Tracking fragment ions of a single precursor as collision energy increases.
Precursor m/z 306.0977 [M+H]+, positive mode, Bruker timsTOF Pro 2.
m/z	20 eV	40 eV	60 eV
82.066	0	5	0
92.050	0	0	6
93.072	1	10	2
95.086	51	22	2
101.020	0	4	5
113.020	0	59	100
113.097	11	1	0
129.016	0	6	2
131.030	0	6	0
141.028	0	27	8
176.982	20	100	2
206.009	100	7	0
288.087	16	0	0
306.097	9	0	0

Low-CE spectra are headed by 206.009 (C7H6F2NO2S+); high-CE spectra are headed by 113.020 (C6H3F2+).
Formula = C13H17F2NO3S
Smiles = CC1CC(CNS(=O)(=O)c2cc(F)ccc2F)CCO1
Name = 2,5-difluoro-N-[(2-methyloxan-4-yl)methyl]benzene-1-sulfonamide
